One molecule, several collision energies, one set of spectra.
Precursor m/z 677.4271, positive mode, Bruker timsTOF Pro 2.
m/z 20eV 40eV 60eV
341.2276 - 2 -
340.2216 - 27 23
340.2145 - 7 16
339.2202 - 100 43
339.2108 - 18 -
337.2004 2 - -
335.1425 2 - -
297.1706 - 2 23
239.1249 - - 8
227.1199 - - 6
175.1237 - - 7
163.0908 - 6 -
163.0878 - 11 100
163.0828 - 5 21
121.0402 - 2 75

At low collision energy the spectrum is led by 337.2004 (C20H25N4O+); at high energy, 163.0878 (C9H11N2O+) takes over.
Precursor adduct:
[2M+H]+
Which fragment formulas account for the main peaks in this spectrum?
339.2202 C20H27N4O+; 297.1706 C17H21N4O+; 163.0878 C9H11N2O+; 121.0402 C6H5N2O+
Which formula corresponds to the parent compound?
C20H26N4O
Give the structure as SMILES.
Cc1cccc(N2CCN(C(=O)c3ccc(NC(C)C)nc3)CC2)c1
